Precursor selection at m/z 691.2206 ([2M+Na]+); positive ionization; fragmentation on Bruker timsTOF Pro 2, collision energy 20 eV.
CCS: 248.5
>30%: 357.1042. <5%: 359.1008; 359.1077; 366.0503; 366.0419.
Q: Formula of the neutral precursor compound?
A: C17H19FN2O2S
Q: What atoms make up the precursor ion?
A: C34H38F2N4NaO4S2+
Q: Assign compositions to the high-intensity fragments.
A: 357.1042 C17H19FN2NaO2S+
